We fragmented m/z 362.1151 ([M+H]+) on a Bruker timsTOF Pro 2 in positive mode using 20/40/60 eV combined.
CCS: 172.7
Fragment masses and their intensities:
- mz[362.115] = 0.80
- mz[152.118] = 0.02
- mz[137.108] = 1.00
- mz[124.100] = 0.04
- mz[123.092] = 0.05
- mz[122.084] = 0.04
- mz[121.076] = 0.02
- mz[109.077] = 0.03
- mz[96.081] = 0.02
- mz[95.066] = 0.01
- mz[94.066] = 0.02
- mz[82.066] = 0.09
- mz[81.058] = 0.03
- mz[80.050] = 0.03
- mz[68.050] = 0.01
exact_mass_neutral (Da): 361.1072. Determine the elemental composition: C15H18F3N3O2S. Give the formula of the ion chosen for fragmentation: C15H19F3N3O2S+. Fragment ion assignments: 137.108 C8H13N2+; 124.100 C7H12N2+; 123.092 C7H11N2+; 122.084 C7H10N2+. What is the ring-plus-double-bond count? 7. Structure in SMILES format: Cc1nn(C)c(C)c1CCNS(=O)(=O)c1ccccc1C(F)(F)F.
